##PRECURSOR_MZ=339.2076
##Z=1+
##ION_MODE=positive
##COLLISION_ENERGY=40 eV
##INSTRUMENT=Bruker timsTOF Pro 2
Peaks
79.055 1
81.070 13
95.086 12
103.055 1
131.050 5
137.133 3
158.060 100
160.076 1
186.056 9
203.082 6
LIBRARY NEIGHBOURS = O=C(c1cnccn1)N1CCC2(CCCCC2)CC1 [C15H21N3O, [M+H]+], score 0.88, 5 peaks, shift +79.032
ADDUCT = [M+H]+
FORMULA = C21H26N2O2
SMILES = O=c1[nH]c(CC(=O)NC2CCCCC23CCCC3)cc2ccccc12
